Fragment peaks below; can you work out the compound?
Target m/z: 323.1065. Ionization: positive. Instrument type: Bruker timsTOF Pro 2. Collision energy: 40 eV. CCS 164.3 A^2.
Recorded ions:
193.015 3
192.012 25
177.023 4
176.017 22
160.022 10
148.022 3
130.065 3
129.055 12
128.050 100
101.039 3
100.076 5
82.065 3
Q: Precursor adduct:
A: [M+H]+
Q: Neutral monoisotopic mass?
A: 322.0987
Q: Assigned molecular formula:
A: C15H18N2O4S
Q: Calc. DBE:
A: 8
Q: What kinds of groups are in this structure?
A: alcohol, methoxy, sulfonamide, benzene ring, pyridine, pyrrolidine
Q: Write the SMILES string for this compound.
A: C1C(OC)CN(S(=O)(=O)c2cccc3cccnc23)C1CO
